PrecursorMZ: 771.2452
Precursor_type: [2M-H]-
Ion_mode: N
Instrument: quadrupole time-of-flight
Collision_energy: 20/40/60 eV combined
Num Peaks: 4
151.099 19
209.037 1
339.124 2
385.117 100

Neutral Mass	386.1258
Formula	C18H19ClN6O2
Rdbe	12
Smiles	c1cc(Cl)ccc1-c1noc(CCC(=O)N2CCC(c3nnc[nH]3)CC2)n1
